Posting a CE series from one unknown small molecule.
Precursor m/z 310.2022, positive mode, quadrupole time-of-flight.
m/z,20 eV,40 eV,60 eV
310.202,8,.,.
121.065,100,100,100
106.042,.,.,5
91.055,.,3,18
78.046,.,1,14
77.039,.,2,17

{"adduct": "[M+H]+", "fragments": "121.065 C8H9O+, 91.055 C7H7+, 78.046 C6H6+, 77.039 C6H5+", "formula": "C17H27NO4", "smiles": "c1(OC)ccc(COCC(O)CN2CC(C)OCC2C)cc1"}
